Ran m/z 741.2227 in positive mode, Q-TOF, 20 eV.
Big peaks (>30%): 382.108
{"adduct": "[2M+Na]+", "neutral_mass": "359.1169", "formula": "C19H18FNO5", "precursor_ion": "C38H36F2N2NaO10+"}
